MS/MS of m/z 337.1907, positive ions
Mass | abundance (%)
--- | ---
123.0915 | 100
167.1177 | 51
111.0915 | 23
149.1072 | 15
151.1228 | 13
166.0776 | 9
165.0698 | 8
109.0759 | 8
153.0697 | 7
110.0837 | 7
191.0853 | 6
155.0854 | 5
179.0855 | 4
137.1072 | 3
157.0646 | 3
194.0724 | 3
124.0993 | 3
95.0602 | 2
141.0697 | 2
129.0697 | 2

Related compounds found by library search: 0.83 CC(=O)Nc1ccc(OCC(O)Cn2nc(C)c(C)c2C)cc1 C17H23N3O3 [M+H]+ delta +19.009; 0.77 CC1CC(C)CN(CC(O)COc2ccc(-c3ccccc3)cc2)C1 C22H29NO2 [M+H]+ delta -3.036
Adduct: [M+H]+
Calc. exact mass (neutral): 336.1838
Determine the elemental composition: C21H24N2O2
What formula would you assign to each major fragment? 167.1177 C9H15N2O+, 123.0915 C7H11N2+, 111.0915 C6H11N2+
Can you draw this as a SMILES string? c1cc(-c2ccccc2)ccc1OCC(O)Cn1nc(C)c(C)c1C
MS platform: Orbitrap ID-X
Collision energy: NCE 60
